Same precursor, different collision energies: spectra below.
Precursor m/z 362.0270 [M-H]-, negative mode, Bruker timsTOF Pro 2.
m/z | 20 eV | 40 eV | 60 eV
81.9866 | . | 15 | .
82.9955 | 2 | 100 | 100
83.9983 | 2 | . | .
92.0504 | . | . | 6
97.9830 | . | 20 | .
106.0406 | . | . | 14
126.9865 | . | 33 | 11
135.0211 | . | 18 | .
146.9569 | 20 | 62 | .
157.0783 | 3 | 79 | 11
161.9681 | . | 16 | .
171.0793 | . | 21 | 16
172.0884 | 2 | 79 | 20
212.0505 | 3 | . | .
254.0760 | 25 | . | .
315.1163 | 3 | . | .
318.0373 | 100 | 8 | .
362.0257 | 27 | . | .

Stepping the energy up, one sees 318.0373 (C14H12N3O2S2-) lose its lead to 82.9955 (C4H3S-).
{"fragments": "318.0373 C14H12N3O2S2-; 172.0884 C10H10N3-; 161.9681 C4H4NO2S2-; 157.0783 C10H9N2-; 146.9569 C4H3O2S2-; 126.9865 C5H3O2S-; 82.9955 C4H3S-; 81.9866 C4H2S-", "formula": "C15H13N3O4S2", "smiles": "Cc1cc(NS(=O)(=O)c2ccc(C(=O)O)s2)nn1-c1ccccc1"}
